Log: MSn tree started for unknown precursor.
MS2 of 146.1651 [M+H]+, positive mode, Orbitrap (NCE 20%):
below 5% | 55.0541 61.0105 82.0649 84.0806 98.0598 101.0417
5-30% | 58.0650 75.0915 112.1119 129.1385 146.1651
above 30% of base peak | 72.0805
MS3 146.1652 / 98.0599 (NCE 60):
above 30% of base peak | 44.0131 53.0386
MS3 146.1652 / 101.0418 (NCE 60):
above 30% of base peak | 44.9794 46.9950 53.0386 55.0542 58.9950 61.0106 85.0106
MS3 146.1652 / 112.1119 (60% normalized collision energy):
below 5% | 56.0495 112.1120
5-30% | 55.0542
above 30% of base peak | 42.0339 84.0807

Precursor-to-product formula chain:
C7H20N3+, minus H6N2 gives C7H14N+
Formula: C7H19N3
Class: Amines
Np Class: Alkaloids / Ornithine alkaloids
Name: spermidine
Smiles: NCCCCNCCCN
Reported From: Vicia faba, Nicotiana tabacum, Senecio vulgaris and others
